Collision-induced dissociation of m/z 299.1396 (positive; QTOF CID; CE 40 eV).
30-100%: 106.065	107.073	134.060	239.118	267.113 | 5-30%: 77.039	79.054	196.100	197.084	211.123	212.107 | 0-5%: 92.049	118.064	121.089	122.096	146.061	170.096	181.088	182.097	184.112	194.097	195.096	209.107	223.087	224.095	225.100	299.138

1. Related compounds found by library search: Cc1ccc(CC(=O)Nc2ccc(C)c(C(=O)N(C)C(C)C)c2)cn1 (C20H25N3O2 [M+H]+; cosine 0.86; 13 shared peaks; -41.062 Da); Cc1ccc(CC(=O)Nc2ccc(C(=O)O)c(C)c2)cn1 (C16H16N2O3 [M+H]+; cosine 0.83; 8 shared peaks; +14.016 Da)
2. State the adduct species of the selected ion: [M+H]+
3. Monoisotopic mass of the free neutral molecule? 298.1317
4. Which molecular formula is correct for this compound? C17H18N2O3
5. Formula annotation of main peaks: 267.113 C16H15N2O2+, 239.118 C15H15N2O+, 211.123 C14H15N2+, 196.100 C13H12N2+, 134.060 C8H8NO+, 107.073 C7H9N+, 106.065 C7H8N+, 77.039 C6H5+
6. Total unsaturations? 10
7. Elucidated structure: COC(=O)c1cc(NC(=O)Cc2ccc(C)nc2)ccc1C
